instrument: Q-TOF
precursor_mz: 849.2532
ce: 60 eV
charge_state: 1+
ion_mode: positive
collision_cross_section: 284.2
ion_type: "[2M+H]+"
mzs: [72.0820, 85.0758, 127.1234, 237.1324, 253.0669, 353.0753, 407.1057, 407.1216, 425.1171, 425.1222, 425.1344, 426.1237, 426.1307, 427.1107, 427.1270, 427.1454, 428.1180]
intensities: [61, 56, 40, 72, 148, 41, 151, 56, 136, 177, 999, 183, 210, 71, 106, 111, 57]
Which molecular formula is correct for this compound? C18H24N4O4S2. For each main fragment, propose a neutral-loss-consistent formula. 127.1234 C7H15N2+; 85.0758 C4H9N2+; 72.0820 C4H10N+. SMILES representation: CCC(CO)N1CCN(S(=O)(=O)c2ccc(C(=O)Nc3nccs3)cc2)CC1.
